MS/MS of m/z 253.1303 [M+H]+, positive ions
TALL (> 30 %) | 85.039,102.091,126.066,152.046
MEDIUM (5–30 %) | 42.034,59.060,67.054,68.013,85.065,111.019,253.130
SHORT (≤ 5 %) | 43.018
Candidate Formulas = C8H17FN4O4 (-1.4 ppm), C11H16N4O3 (+3.1 ppm), C9H21N2O4P (-3.5 ppm), C9H18F2N4S (+4.0 ppm), C11H24O2S2 (+5.0 ppm); 6 CHNOPSFCl formulas within 5 ppm
Formula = C11H16N4O3
Precursor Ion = C11H17N4O3+
Smiles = COc1cc(NC(=O)NCC2CCCO2)ncn1
Instrument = Orbitrap ID-X
Collision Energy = NCE 20/30/60 merged
